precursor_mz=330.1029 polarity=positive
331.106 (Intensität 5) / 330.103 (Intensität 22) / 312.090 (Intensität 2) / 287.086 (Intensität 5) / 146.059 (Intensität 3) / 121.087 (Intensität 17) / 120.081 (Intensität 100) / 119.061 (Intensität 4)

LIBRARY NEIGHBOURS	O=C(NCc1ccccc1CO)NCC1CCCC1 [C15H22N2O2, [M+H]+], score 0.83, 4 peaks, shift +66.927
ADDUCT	[M+H]+
NEUTRAL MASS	329.0946
CANDIDATE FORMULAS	C10H10F3N9O (-1.3 ppm), C12H13F6N3O (-2.0 ppm), C15H15N5O2S (+3.0 ppm), C11H21ClFN3O3S (-6.1 ppm), C8H17F5N3O3P (+8.7 ppm); 64 CHNOPSFCl formulas within 10 ppm
FORMULA	C15H15N5O2S
PRECURSOR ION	C15H16N5O2S+
SMILES	Cc1cccc(C)c1NS(=O)(=O)c1cccc(-n2cnnn2)c1
INSTRUMENT	Bruker timsTOF Pro 2
COLLISION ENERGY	20 eV
CCS	177.2
